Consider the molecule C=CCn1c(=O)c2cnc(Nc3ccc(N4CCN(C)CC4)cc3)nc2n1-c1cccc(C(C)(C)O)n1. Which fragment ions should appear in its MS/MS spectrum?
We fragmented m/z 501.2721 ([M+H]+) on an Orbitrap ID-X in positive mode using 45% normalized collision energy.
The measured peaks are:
58.0652	21	C3H8N+
70.0652	78	C4H8N+
71.0730	32	C4H9N+
175.1235	9	C11H15N2+
357.1459	11	C20H17N6O+
371.1548	9
372.1580	11	C20H18N7O+
398.1737	10	C22H20N7O+
427.2011	8	C23H23N8O+
428.2202	12	C24H26N7O+
442.2231	100
483.2623	15	C27H31N8O+
